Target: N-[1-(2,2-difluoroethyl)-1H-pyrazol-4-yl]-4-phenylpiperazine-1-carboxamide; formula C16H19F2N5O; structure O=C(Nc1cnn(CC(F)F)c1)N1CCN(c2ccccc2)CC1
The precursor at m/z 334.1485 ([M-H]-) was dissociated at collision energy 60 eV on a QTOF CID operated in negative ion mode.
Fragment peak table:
**S (> 30 %)** 108.0208 [C4H2N3O-]
**M (5–30 %)** 92.0507 [C6H6N-] 106.0668 [C7H8N-] 132.0201 [C6H2N3O-]
**W (≤ 5 %)** 81.0342 [C5H5O-] 107.0119 [C4HN3O-] 107.0152 118.0643 [C8H8N-] 120.0569 121.0642
Collision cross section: 186.0
